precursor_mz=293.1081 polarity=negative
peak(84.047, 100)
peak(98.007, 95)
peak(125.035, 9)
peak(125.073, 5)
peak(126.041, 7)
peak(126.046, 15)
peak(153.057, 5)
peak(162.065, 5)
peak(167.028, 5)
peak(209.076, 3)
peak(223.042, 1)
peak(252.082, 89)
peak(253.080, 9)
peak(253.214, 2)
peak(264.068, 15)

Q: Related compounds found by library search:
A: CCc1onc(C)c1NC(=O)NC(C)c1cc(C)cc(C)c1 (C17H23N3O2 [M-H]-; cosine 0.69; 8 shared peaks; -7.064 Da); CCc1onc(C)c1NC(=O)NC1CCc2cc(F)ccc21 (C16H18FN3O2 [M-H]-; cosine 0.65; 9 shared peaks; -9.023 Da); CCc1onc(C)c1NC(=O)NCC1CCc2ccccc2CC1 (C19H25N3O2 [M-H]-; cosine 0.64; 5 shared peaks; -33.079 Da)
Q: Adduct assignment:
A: [M-H]-
Q: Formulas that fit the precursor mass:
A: C13H18N4O2S (+1.1 ppm), C11H20FN2O4P (+3.1 ppm), C11H23N2O3PS (-4.5 ppm), C8H18F4N4OS (+5.5 ppm), C6H18F3N6O2P (-9.2 ppm); 31 CHNOPSFCl formulas within 10 ppm
Q: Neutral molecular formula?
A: C13H18N4O2S
Q: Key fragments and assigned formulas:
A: 264.068 C11H12N4O2S-, 98.007 C4H4NS-, 84.047 C4H6NO-
Q: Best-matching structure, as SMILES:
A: n1oc(CC)c(NC(=O)NC(C)c2ncc(C)s2)c1C
Q: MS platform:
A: Bruker timsTOF Pro 2
Q: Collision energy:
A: 20 eV
Q: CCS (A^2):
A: 172.9
